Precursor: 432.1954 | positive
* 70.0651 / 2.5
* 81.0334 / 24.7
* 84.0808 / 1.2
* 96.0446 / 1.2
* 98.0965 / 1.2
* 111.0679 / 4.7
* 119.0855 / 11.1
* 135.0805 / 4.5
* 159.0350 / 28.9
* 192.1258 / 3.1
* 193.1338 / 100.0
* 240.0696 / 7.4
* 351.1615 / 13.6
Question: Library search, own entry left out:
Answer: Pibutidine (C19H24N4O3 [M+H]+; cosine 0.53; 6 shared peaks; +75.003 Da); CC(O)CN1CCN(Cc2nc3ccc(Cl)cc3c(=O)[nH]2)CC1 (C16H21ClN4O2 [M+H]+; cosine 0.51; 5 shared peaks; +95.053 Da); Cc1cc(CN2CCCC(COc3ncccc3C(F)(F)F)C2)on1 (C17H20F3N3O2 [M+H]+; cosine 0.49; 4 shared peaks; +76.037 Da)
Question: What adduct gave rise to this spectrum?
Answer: [M+H]+
Question: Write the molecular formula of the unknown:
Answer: C22H29N3O4S
Question: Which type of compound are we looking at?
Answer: Organic oxygen compounds > Organooxygen compounds > Ethers
Question: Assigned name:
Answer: lafutidine
Question: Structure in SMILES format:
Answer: O=C(C[S+]([O-])Cc1ccco1)NCC=CCOc1cc(CN2CCCCC2)ccn1
Question: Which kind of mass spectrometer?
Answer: Orbitrap ID-X
Question: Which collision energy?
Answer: NCE 30
